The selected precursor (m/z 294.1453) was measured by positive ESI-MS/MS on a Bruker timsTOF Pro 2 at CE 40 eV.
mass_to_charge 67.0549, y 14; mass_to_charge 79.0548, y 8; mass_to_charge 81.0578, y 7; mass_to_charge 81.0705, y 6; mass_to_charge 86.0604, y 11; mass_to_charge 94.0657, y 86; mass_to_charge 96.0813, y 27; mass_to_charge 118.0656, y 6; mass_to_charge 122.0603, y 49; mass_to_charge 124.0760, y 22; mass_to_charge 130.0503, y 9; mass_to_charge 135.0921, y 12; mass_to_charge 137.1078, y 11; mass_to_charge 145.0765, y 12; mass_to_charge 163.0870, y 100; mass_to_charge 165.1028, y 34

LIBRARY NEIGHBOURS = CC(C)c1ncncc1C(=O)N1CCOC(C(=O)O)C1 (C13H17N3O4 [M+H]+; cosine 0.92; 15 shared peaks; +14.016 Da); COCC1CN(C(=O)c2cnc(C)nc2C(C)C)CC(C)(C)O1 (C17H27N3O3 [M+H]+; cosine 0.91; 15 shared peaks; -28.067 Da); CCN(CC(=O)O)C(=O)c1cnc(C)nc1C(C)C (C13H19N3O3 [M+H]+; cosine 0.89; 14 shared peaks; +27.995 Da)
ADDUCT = [M+H]+
FORMULA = C14H19N3O4
FRAGMENTS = 165.1028 C9H13N2O+, 163.0870 C9H11N2O+, 145.0765 C9H9N2+, 135.0921 C8H11N2+, 86.0604 C4H8NO+
SMILES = Cc1ncc(C(=O)N2CCOC(C(=O)O)C2)c(C(C)C)n1
